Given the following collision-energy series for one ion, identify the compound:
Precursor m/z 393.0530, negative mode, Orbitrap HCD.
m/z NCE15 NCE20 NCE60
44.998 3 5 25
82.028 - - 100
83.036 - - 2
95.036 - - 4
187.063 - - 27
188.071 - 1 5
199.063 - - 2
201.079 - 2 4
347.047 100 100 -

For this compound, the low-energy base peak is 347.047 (C16H13Cl2N4O-) and the high-energy base peak is 82.028 (C2H2N4-).
- Adduct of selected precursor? [M+HCOO]-
- Formula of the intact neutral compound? C16H14Cl2N4O
- Please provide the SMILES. Clc1ccc(COc2cccc(CNc3ncn[nH]3)c2)c(Cl)c1
